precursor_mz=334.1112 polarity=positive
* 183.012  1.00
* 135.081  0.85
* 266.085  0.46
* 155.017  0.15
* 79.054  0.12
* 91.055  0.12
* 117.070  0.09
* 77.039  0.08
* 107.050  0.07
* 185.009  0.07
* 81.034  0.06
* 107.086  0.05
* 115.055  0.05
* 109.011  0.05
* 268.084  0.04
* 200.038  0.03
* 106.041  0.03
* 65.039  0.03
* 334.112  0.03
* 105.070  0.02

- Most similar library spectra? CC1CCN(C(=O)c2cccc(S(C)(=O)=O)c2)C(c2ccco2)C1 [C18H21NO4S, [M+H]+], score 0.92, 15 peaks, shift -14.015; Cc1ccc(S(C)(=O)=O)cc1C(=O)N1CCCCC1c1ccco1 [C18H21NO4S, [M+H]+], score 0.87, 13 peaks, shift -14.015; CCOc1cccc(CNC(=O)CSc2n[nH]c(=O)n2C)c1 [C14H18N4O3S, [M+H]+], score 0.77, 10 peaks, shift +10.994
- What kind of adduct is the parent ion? [M+H]+
- Which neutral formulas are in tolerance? C7H15ClF3N9O (-0.3 ppm), C17H19NO4S (+1.3 ppm), C12H20ClN5O2S (+3.9 ppm), C15H22ClFNO2P (-6.4 ppm); 67 CHNOPSFCl formulas within 10 ppm
- Give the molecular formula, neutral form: C17H19NO4S
- Top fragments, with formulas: 266.085 C13H16NO3S+; 183.012 C8H7O3S+; 155.017 C7H7O2S+; 135.081 C9H11O+; 79.054 C6H7+
- Any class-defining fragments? 77.039 = phenyl
- Tentative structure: CS(=O)(=O)c1cccc(C(=O)N2CCCCC2c2ccco2)c1
- Identity: 2-(furan-2-yl)-1-(3-methanesulfonylbenzoyl)piperidine
- Which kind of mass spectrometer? Bruker timsTOF Pro 2
- Collision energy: stepped 20/40/60 eV
- CCS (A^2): 177.8
